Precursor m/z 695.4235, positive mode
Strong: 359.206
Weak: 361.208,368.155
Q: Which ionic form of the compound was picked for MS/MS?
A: [2M+Na]+
Q: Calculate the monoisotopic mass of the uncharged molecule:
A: 336.2161
Q: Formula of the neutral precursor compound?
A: C17H28N4O3
Q: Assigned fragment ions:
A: 359.206 C17H28N4NaO3+
Q: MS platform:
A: Bruker timsTOF Pro 2
Q: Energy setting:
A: 20 eV
Q: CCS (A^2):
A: 260.6
